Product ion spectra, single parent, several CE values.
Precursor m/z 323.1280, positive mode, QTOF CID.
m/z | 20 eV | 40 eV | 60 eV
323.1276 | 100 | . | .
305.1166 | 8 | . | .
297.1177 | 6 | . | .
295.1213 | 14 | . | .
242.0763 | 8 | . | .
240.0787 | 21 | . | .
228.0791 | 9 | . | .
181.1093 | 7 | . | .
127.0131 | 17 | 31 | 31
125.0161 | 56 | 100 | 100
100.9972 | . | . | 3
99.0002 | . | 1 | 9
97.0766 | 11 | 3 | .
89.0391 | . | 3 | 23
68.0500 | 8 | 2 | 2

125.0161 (C7H6Cl+) becomes the base peak at high energy, while 323.1276 (C15H20ClN4O2+) holds that role at low energy.
{"adduct": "[M+H]+", "formula": "C15H19ClN4O2", "smiles": "Cn1cc(CN(CCCC(=O)O)Cc2ccc(Cl)cc2)nn1"}
